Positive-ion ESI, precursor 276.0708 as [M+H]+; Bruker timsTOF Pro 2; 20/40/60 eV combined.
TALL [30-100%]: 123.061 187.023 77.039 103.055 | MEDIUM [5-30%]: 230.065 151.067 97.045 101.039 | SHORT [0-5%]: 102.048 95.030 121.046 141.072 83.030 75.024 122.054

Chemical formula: C11H14FNO4S. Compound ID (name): 2-(N-methyl-4-fluoro-3,5-dimethylbenzenesulfonamido)acetic acid. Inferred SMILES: Cc1cc(S(=O)(=O)N(C)CC(=O)O)cc(C)c1F.
